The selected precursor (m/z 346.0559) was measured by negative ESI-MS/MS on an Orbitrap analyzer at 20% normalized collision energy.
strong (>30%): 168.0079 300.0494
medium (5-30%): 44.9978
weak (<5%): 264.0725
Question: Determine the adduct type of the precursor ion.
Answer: [M+HCOO]-
Question: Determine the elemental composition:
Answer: C10H12ClN5O4
Question: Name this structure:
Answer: 2-Chloroadenosine
Question: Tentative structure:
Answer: Nc1nc(Cl)nc2c1ncn2C1OC(CO)C(O)C1O
